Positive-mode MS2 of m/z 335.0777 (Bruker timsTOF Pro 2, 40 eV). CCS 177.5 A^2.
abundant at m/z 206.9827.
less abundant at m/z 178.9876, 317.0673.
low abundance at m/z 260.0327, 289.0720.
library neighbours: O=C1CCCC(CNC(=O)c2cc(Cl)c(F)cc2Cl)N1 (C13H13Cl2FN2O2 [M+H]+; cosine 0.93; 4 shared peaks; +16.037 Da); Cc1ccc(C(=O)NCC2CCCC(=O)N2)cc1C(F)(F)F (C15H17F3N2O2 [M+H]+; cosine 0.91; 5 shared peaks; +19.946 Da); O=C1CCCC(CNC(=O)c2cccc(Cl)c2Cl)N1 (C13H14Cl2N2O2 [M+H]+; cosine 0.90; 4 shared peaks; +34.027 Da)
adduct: [M+H]+
formula: C14H14ClF3N2O2
fragments: 317.0673 C14H13ClF3N2O+, 206.9827 C8H3ClF3O+, 178.9876 C7H3ClF3+
smiles: O=C1CCCC(CNC(=O)c2ccc(Cl)c(C(F)(F)F)c2)N1
